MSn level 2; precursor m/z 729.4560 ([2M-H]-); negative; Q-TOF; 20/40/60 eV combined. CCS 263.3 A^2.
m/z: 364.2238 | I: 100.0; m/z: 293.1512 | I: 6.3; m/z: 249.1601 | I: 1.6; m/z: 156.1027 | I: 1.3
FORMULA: C19H31N3O4
SMILES: O=C(O)CCC1CCCN(C(=O)C2CCCN(C(=O)N3CCCC3)C2)C1
